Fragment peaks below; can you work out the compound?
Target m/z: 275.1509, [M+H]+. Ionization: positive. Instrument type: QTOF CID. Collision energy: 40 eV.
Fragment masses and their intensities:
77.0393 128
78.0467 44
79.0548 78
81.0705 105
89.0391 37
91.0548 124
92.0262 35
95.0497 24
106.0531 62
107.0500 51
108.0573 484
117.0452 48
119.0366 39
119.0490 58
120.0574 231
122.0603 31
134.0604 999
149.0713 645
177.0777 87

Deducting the [M+H]+ adduct from the precursor gives 275.1509 - 1.0073 = 274.1436 Da.
Tolerance 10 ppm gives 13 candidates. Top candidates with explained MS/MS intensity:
C14H18N4O2 +2.4 ppm, 100%
C12H23N2O3P -3.7 ppm, 46%
C11H22ClF3N2 +4.6 ppm, 57%
C9H19ClN8 +5.5 ppm, 94%
The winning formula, C14H18N4O2, shows a +2.4 ppm deviation and RDBE 8.
Sub-formulas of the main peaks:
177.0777 C8H9N4O+, loss of C6H10O
120.0574 C6H6N3+, loss of C8H13NO2
108.0573 C5H6N3+, loss of C9H13NO2
107.0500 C7H7O+, loss of C7H12N4O
91.0548 C7H7+, loss of C7H12N4O2
81.0705 C6H9+, loss of C8H10N4O2
79.0548 C6H7+, loss of C8H12N4O2
78.0467 C6H6+, loss of C8H13N4O2
77.0393 C6H5+, loss of C8H14N4O2; phenyl
ID: COc1cccc(-c2nnn(C3CCCCC3O)n2)c1  FORMULA: C14H18N4O2
